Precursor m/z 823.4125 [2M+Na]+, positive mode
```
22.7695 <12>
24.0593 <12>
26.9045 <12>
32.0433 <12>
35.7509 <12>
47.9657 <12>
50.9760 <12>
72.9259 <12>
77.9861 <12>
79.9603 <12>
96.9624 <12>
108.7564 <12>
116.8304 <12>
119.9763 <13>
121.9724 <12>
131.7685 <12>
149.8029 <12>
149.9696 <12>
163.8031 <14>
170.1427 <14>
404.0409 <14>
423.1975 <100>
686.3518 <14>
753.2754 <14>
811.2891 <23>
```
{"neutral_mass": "400.2111", "formula": "C21H28N4O4", "rdbe": "10", "smiles": "CCOC1(c2nc(C3CCCO3)no2)CCN(C(=O)c2cccn2C2CC2)CC1", "instrument": "Bruker timsTOF Pro 2", "collision_energy": "stepped 20/40/60 eV", "ccs": "257.7"}
